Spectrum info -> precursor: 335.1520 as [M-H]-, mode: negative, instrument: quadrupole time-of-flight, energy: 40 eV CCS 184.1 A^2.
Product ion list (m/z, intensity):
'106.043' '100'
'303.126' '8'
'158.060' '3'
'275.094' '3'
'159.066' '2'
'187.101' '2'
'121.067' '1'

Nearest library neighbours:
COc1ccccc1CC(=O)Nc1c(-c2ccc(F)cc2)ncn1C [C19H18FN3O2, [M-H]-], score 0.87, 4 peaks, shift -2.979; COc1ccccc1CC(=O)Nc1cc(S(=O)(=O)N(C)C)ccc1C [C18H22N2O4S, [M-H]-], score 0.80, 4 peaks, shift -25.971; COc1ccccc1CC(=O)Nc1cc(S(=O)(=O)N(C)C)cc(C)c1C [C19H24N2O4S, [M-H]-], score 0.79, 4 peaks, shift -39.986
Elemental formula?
C19H20N4O2
Major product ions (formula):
303.126 C18H15N4O-
Elucidated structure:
C(=O)(Cc1ccccc1OC)Nc1cccc(-c2nncn2CC)c1
